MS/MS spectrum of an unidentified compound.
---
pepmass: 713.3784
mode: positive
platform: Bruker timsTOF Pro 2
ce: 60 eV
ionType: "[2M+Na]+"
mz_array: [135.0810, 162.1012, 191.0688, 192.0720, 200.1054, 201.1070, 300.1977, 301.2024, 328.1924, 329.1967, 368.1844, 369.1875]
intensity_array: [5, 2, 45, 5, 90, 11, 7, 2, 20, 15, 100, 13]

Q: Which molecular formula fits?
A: C20H27NO4
Q: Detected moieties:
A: carboxylic acid, amide, methoxy, benzene ring
Q: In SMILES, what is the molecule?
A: COc1ccc2c(c1)N(C(=O)CC1(C(=O)O)CCCCC1)CCCC2
